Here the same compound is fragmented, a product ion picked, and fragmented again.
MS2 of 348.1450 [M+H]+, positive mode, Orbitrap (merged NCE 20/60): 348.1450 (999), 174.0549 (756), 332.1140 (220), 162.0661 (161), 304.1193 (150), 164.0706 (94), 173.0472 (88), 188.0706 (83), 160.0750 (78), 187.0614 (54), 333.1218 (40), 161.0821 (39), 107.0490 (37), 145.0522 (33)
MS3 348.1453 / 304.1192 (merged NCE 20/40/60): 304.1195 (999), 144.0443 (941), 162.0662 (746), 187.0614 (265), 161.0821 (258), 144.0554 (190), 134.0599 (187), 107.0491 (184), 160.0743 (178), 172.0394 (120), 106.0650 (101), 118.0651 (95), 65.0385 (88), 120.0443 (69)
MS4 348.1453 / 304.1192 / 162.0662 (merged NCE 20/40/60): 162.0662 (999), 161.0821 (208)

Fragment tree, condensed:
C19H18N5O2+, minus C2H4O gives C17H14N5O+
What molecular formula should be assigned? C19H17N5O2. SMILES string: CC1(C)C(=O)Nc2ccc(C(=O)Nc3ccc(-n4cnnc4)cc3)cc21.
